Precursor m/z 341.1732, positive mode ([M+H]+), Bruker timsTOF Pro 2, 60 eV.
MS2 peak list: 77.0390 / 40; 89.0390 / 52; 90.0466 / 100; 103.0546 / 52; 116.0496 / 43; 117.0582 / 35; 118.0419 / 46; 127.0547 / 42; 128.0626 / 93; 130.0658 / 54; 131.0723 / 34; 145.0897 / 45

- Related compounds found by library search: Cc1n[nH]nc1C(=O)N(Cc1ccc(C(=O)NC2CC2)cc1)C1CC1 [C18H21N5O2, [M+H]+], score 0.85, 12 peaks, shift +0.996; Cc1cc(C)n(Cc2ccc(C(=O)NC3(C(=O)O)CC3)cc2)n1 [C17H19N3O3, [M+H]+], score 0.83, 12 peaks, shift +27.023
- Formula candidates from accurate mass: C22H25FS (-0.5 ppm), C17H20N6O2 (+3.4 ppm), C15H30Cl2N2O2 (-7.4 ppm), C14H26F2N2O3S (+7.9 ppm), C25H21F (+9.4 ppm); 48 CHNOPSFCl formulas within 10 ppm
- Formula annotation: C17H20N6O2
- Assign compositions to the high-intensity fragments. 145.0897 C10H11N+, 130.0658 C9H8N+, 128.0626 C10H8+, 127.0547 C10H7+, 116.0496 C8H6N+, 103.0546 C8H7+, 90.0466 C7H6+, 89.0390 C7H5+
- Tentative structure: O=C(NC1CC1)c1ccc(CN(C(=O)Cn2cnnn2)C2CC2)cc1
